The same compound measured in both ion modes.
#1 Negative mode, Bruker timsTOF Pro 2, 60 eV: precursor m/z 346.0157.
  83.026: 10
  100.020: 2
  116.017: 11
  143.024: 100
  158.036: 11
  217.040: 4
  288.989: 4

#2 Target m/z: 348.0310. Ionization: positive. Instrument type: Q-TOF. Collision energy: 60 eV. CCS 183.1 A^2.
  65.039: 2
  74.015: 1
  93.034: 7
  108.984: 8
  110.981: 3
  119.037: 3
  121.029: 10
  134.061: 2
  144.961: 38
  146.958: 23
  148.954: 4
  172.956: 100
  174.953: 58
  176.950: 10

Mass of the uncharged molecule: 347.0230 from 346.0157 as [M-H]-, 347.0237 from 348.0310 as [M+H]+.
Formula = C16H11Cl2N3O2
Fragments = from the [M-H]- precursor, 158.036 C8H4N3O-; 143.024 C8H3N2O-; 83.026 C3H3N2O-
Smiles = Cc1nnc(-c2ccc(NC(=O)c3ccc(Cl)cc3Cl)cc2)o1
Name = 2,4-dichloro-N-[4-(5-methyl-1,3,4-oxadiazol-2-yl)phenyl]benzamide
